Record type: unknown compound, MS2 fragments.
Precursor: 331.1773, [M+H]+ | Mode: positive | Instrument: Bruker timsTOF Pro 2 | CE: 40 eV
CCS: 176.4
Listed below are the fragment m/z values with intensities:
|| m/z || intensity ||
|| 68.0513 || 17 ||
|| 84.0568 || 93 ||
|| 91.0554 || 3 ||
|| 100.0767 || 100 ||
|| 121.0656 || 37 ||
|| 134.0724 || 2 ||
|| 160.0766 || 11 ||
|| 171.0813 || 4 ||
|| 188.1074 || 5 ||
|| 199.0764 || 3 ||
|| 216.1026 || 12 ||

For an [M+H]+ ion, the uncharged species has mass 331.1773 - 1.0073 = 330.1700 Da.
Formula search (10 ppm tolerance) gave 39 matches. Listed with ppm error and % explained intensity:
C10H22N10OS +0.4 ppm, 100%
C17H22N4O3 +2.5 ppm, 100%
C11H23N8O2P +5.6 ppm, 100%
C10H19FN10O2 +7.2 ppm, 100%
Tie-break: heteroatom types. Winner C17H22N4O3 (+2.5 ppm, RDBE 9); runner-up C10H22N10OS needs more element kinds.
Given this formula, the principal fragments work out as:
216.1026 C13H14NO2+, loss of C4H9N3O
121.0656 C8H9O+, loss of C9H14N4O2
100.0767 C5H10NO+, loss of C12H13N3O2
84.0568 C3H6N3+, loss of C14H17NO3
68.0513 C4H6N+, loss of C13H17N3O3
Suggested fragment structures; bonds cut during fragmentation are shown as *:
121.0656 *Cc1cccc(OC)c1
100.0767 *C1CC(OC)CN1*
84.0568 *c1nncn1C
This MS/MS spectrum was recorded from COc1cccc(CC(=O)N2CC(OC)CC2c2nncn2C)c1, which has the formula C17H22N4O3.
